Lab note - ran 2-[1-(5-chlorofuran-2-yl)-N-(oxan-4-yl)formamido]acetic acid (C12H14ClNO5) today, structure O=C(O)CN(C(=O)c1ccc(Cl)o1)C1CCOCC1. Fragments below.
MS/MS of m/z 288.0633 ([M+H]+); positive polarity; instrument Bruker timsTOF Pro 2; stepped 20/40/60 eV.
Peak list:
67.0553:4[C5H7+] 72.9850:11[C3H2Cl+] 85.0658:9[C5H9O+] 100.9787:2[C4H2ClO+] 114.0921:2[C6H12NO+] 128.9744:100[C5H2ClO2+] 158.0009:42[C6H5ClNO2+] 185.9961:17[C7H5ClNO3+] 204.0068:33[C7H7ClNO4+]
CCS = 157.0
